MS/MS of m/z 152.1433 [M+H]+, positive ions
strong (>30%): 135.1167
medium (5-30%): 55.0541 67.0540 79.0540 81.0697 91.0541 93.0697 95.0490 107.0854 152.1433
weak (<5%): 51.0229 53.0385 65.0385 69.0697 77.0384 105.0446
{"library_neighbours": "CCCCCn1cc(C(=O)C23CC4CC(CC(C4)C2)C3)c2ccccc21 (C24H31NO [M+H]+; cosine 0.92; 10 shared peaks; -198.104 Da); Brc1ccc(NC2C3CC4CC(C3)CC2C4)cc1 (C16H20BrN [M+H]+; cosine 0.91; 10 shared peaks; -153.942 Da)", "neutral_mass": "151.1361", "candidate_formulas": "C10H17N (-0.5 ppm)", "formula": "C10H17N", "fragments": "135.1167 C10H15+, 93.0697 C7H9+, 79.0540 C6H7+", "class": "Organic nitrogen compounds > Organonitrogen compounds > Amines", "groups": "primary amine", "smiles": "NC12CC3CC(CC(C3)C1)C2", "name": "amantadine", "instrument": "Orbitrap ID-X, MSn scans merged into one pseudo-MS2", "collision_energy": "stepped or merged NCE 20/30/40/60"}
